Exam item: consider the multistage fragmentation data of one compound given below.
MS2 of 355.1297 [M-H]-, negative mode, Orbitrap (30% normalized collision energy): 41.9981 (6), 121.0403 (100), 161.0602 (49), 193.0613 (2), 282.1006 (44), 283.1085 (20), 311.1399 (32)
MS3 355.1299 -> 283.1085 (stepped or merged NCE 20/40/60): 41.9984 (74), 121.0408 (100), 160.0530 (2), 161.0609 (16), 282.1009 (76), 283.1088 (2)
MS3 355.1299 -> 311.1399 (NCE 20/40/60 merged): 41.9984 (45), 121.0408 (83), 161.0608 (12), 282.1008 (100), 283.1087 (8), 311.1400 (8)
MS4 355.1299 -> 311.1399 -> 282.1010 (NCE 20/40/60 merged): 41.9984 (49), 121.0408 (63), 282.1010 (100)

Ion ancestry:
C19H19N2O5- -(C3H4O2)-> C16H15N2O3-
C19H19N2O5- -(CO2)-> C18H19N2O3- -(C2H5)-> C16H14N2O3-
{"formula": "C19H20N2O5", "smiles": "CCOc1cc2c(cc1CNC(=O)c1cccc(C(=O)O)n1)OC(C)C2"}
